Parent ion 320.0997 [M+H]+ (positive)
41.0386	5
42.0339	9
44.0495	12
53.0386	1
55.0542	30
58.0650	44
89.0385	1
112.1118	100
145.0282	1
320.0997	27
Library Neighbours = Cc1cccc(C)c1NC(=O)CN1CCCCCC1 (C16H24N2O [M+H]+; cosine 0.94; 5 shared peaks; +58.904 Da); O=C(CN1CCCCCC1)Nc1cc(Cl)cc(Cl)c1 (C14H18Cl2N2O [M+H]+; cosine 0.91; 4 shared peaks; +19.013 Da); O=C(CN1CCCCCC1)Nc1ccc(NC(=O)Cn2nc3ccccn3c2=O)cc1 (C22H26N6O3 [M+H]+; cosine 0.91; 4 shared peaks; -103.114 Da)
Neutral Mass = 319.0925
Formula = C14H17N5S2
Smiles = c1csc(-c2nn3c(CN4CCCCCC4)nnc3s2)c1
Instrument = Orbitrap ID-X, MSn scans merged into one pseudo-MS2
Collision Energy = NCE 15/20/30/40/60 merged
